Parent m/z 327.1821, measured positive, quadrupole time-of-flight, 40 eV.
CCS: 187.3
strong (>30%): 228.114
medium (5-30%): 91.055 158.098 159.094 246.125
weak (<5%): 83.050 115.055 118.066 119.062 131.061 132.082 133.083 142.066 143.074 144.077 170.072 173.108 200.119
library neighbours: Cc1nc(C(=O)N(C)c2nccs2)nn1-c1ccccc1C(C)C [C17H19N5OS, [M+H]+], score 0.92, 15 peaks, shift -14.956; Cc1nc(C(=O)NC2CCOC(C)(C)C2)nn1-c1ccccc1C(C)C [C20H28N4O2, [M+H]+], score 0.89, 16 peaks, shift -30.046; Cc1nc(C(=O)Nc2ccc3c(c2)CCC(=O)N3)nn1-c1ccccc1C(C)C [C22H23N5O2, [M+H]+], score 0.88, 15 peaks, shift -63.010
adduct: [M+H]+
formula: C18H22N4O2
fragments: 228.114 C13H14N3O+, 91.055 C7H7+, 83.050 C5H7O+
diagnostic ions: 91.055 = benzyl/tropylium
smiles: Cc1nc(C(=O)NC2C3COCC32)nn1-c1ccccc1C(C)C
